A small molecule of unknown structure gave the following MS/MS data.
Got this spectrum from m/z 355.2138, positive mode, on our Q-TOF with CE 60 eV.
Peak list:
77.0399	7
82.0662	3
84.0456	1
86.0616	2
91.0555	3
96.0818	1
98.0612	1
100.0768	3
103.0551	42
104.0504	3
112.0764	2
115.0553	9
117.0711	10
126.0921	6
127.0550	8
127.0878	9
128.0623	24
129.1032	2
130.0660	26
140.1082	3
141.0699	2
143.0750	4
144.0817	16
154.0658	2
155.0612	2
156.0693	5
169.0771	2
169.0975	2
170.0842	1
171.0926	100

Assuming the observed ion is [M+H]+, M is 355.2138 - 1.0073 = 354.2065 Da.
Neutral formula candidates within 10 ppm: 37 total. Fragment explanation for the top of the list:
C20H26N4O2 +2.7 ppm, 100%
C13H23FN10O +7.0 ppm, 98%
C25H26N2 -8.7 ppm, 90%
C20H26N4O2 was retained as the molecular formula: +2.7 ppm, RDBE 10, best fragment agreement.
Which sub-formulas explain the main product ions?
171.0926 C11H11N2+, loss of C9H16N2O2
156.0693 C10H8N2+, loss of C10H19N2O2
127.0878 C6H11N2O+, loss of C14H16N2O
126.0921 C7H12NO+, loss of C13H15N3O
100.0768 C5H10NO+, loss of C15H17N3O; methylene-morpholinium
91.0555 C7H7+, loss of C13H20N4O2
77.0399 C6H5+, loss of C14H22N4O2; phenyl
Assign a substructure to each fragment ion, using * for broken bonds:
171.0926 *Cn1cc(-c2ccccc2)c(C)n1
156.0693 *n1cc(-c2ccccc2)c(C)n1
100.0768 *C(*)N1CCOCC1
77.0399 *c1ccccc1
In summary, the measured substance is Cc1nn(CC(=O)N2CCC(N3CCOCC3)C2)cc1-c1ccccc1, of composition C20H26N4O2.
